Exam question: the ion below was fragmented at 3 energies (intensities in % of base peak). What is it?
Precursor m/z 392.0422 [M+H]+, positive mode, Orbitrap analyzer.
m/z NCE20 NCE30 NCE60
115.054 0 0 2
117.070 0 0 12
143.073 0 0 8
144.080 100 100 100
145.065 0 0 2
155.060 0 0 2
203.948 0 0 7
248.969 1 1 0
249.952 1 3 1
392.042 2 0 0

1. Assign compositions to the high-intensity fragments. 144.080 C10H10N+
2. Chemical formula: C17H18BrN3OS
3. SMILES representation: CC(C)c1sc(Br)nc1C(=O)NCCc1c[nH]c2ccccc12
